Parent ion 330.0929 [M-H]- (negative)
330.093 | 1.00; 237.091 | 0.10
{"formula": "C16H17N3O3S", "smiles": "CCOc1ccc(S(=O)(=O)Nc2ccn3nccc3c2)cc1C", "instrument": "Orbitrap ID-X", "collision_energy": "NCE 20"}
